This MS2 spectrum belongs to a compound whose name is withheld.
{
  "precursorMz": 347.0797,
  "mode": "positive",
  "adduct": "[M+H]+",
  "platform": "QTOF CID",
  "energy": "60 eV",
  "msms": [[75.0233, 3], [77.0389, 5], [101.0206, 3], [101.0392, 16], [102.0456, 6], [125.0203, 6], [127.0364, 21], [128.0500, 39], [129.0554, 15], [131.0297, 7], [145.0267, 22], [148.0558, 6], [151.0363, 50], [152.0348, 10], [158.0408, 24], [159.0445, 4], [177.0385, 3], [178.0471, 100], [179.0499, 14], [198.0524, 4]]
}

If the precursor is [M+H]+, then M = 347.0797 - 1.0073 = 346.0724 Da.
Of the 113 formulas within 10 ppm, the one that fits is C13H13F3N4O2S (+3.7 ppm, RDBE 8).
Key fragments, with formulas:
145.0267 C7H4F3+, loss of C6H10N4O2S
77.0389 C6H5+, loss of C7H9F3N4O2S; phenyl
75.0233 C6H3+, loss of C7H11F3N4O2S
Assign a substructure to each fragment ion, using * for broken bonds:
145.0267 *c1ccccc1C(F)(F)F
77.0389 *c1ccccc1*
75.0233 *c1ccccc1*
Identified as N-({1-[2-(trifluoromethyl)phenyl]-1H-1,2,3-triazol-4-yl}methyl)cyclopropanesulfonamide (C13H13F3N4O2S); SMILES: O=S(=O)(NCc1cn(-c2ccccc2C(F)(F)F)nn1)C1CC1
